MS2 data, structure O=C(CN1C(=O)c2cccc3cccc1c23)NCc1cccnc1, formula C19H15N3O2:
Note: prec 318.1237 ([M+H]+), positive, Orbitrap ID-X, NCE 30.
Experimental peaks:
tall, above 30% of base peak	182.0599 [C12H8NO+]
medium, 5-30%	318.1231 [C19H16N3O2+] 210.0548 [C13H8NO2+] 92.0493 [C6H6N+]
short, below 5%	273.1021 [C18H13N2O+]
